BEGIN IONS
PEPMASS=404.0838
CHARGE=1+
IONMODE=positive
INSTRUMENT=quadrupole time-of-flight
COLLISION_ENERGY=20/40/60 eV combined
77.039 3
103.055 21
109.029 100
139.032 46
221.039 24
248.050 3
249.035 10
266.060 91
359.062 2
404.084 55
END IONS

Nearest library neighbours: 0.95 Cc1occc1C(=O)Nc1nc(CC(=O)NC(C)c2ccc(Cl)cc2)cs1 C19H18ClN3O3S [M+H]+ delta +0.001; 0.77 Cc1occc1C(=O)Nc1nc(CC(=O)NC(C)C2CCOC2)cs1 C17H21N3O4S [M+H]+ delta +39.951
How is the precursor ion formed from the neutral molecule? [M+H]+
Possible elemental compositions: C13H23Cl2F4NO2S (+0.6 ppm), C19H18ClN3O3S (+1.9 ppm), C17H15ClFN7S (-4.2 ppm), C9H19ClF4N5O4P (-8.5 ppm), C15H13F4N5O2S (+9.7 ppm); 203 CHNOPSFCl formulas within 10 ppm
Formula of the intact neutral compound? C19H18ClN3O3S
Product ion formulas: 139.032 C6H7N2S+; 109.029 C6H5O2+; 103.055 C8H7+; 77.039 C6H5+
Molecular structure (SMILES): Cc1occc1C(=O)Nc1nc(CC(=O)NC(C)c2cccc(Cl)c2)cs1
Compound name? N-[4-({[1-(3-chlorophenyl)ethyl]carbamoyl}methyl)-1,3-thiazol-2-yl]-2-methylfuran-3-carboxamide
